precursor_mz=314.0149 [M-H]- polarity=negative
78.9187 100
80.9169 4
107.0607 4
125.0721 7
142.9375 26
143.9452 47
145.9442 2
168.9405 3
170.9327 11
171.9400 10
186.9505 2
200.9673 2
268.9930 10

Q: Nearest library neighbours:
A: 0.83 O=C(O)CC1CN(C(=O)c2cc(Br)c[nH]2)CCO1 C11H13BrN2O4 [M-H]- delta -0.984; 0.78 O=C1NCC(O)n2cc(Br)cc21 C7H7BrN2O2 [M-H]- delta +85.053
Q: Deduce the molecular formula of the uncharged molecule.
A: C11H14BrN3O3
Q: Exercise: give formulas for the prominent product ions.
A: 143.9452 C4H3BrN-; 142.9375 C4H2BrN-; 78.9187 Br-
Q: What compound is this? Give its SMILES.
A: NC(=O)C1(O)CCCN(C(=O)c2cc(Br)c[nH]2)C1
Q: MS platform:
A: Bruker timsTOF Pro 2
Q: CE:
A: 60 eV
Q: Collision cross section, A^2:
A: 158.6
